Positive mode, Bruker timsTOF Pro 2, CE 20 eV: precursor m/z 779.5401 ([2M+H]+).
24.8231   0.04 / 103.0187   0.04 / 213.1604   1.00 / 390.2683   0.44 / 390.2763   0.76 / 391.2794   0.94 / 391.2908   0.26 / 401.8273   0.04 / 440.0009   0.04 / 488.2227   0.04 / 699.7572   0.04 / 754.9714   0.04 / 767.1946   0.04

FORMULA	C22H35N3O3
PRECURSOR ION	C44H71N6O6+
GROUPS	amide, urea, pyrrolidine
SMILES	O=C(NCCC(=O)N1CCC2(CCCOC2)C1)NC12CC3CC(CC(C3)C1)C2
